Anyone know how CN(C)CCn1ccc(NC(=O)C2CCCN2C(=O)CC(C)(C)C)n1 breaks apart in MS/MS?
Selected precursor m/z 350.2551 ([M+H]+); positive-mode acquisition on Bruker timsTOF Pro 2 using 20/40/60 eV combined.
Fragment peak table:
70.0653 <62>
72.0808 <24>
99.0806 <2>
155.1294 <4>
168.1390 <20>
196.1338 <22>
252.1820 <4>
350.2557 <100>
CCS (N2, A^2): 190.1
